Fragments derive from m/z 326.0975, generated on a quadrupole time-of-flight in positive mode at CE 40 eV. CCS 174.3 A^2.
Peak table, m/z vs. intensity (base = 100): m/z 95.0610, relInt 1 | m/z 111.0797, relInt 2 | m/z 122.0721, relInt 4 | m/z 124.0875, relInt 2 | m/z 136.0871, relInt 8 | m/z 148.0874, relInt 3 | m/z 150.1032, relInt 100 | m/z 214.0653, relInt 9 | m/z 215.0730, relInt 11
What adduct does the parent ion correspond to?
[M+H]+
Neutral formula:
C14H16FN3O3S
Inferred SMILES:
CC(Oc1ccc(F)cc1)c1nnc2n1CCS(=O)(=O)CC2
